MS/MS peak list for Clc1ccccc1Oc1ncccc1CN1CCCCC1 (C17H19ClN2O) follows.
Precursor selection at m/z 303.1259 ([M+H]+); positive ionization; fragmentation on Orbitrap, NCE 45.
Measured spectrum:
84.081  3 C5H10N+; 154.065  2 C11H8N+; 155.073  8 C11H9N+; 182.060  16 C12H8NO+; 183.068  28; 190.042  4 C11H9ClN+; 218.037  100 C12H9ClNO+; 303.126  3 C17H20ClN2O+
